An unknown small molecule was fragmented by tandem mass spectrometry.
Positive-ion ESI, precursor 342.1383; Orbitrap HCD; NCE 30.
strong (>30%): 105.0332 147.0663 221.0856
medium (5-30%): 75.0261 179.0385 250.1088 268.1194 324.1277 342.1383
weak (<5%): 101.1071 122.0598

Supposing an [M+H]+ ion, M works out to 342.1383 - 1.0073 = 341.1310 Da.
Within 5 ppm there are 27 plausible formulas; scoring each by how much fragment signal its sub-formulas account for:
C17H19N5OS 0.0 ppm, 100%
C18H25Cl2NO -0.9 ppm, 58%
C16H21ClFN3O2 +1.1 ppm, 59%
C14H17F2N5O3 +3.2 ppm, 78%
C14H20FN5O2S -3.4 ppm, 83%
Preferred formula C17H19N5OS -- 0.0 ppm, RDBE 11, strongest fragment support.
Fragment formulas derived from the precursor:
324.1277 C17H18N5S+, loss of water (H2O)
268.1194 C14H14N5O+, loss of C3H6S
250.1088 C14H12N5+, loss of C3H8OS
221.0856 C10H13N4S+, loss of C7H7NO
179.0385 C7H7N4S+, loss of C10H13NO
147.0663 C7H7N4+, loss of C10H13NOS
122.0598 C7H8NO+, loss of C10H12N4S
105.0332 C7H5O+, loss of C10H15N5S; benzoyl
75.0261 C3H7S+, loss of C14H13N5O
Q: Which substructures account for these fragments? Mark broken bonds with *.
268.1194 *c1ccc2nnc(CCNC(=O)c3ccccc3)n2n1
221.0856 *CCc1nnc2ccc(SC(C)C)nn12
147.0663 *CCc1nnc2ccc(*)nn12
122.0598 *NC(=O)c1ccccc1
Pretty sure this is n1nc(CCNC(=O)c2ccccc2)n2nc(SC(C)C)ccc12 - formula checks out as C17H19N5OS.
